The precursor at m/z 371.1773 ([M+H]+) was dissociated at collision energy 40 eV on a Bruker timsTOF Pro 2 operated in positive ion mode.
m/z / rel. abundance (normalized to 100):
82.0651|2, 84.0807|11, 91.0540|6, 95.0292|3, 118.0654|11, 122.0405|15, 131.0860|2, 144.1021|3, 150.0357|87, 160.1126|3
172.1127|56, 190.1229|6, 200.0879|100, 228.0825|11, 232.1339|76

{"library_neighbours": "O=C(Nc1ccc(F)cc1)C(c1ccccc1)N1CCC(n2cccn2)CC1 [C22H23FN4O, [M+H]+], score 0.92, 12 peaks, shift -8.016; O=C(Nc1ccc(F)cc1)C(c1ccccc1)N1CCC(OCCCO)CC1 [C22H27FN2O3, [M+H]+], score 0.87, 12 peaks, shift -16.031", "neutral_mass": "370.1693", "formula": "C21H23FN2O3", "smiles": "CC(=O)OC1CCN(C(C(=O)Nc2ccc(F)cc2)c2ccccc2)CC1"}
